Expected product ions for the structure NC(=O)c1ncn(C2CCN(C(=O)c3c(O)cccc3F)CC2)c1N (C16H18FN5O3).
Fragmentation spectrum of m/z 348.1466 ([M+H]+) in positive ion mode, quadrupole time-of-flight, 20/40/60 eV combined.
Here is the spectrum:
84.082; 355
110.035; 197
139.019; 262
193.109; 127
222.093; 150
248.047; 60
331.121; 999
348.147; 81
CCS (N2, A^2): 178.4
